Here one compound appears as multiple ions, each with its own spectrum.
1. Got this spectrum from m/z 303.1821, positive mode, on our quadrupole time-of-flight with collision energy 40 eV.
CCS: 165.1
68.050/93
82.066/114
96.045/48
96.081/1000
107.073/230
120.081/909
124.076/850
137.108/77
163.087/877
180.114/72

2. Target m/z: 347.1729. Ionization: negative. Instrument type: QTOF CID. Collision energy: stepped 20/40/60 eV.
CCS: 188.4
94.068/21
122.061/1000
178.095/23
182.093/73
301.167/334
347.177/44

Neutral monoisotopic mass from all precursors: 302.1748 from 303.1821 as [M+H]+, 302.1747 from 347.1729 as [M+HCOO]-.
{"formula": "C16H22N4O2", "fragments": "from the [M+H]+ precursor, 163.087 C9H11N2O+; 124.076 C7H10NO+; 120.081 C8H10N+; 107.073 C7H9N+; 96.081 C6H10N+", "smiles": "Cc1ccc(CCNC(=O)NC2CC(=O)N(C3CC3)C2)cn1", "name": "3-(1-cyclopropyl-5-oxopyrrolidin-3-yl)-1-[2-(6-methylpyridin-3-yl)ethyl]urea"}
